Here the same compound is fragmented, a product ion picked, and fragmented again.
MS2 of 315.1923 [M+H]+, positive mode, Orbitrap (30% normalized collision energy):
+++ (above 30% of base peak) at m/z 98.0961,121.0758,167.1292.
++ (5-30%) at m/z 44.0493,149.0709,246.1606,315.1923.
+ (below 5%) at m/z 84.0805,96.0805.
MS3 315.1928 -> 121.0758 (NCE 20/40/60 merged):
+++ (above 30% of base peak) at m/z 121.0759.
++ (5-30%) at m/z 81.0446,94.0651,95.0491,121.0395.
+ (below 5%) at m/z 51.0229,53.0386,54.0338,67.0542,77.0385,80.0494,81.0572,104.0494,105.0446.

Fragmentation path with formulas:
C16H23N6O+ -(C9H14N4O)-> C7H9N2+
Formula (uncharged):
C16H22N6O
Give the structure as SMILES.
O=C(C1CCc2cn[nH]c2C1)N1CCCC(Cn2ccnn2)C1
